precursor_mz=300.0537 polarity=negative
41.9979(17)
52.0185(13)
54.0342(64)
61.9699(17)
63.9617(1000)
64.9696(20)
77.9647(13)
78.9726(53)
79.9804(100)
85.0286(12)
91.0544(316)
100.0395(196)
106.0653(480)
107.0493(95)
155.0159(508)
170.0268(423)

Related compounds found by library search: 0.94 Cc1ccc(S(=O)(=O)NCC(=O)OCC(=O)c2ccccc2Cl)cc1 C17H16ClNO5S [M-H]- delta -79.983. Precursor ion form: [M-H]-. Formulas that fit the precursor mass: C13H16FNO2S2 (+1.1 ppm), C10H17F2NO3S2 (-2.7 ppm), C12H15NO6S (-3.4 ppm), C10H9F2N5O4 (-4.3 ppm); 24 CHNOPSFCl formulas within 5 ppm. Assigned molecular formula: C12H15NO6S. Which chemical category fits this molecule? Organic acids and derivatives > Carboxylic acids and derivatives > Amino acids, peptides, and analogues. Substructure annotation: carboxylic acid; sulfonamide; benzene ring. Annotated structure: Cc1ccc(S(=O)(=O)NC(CCC(=O)O)C(=O)O)cc1. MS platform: Orbitrap ID-X. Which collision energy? 60% (normalized).
